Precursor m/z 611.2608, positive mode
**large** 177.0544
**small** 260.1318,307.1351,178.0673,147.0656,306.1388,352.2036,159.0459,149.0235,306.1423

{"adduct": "[2M+H]+", "formula": "C16H19NO5", "smiles": "O=C(O)C1CCCN(C(=O)c2ccc3c(c2)OCCCO3)C1", "instrument": "Bruker timsTOF Pro 2", "collision_energy": "60 eV", "ccs": "236.2"}
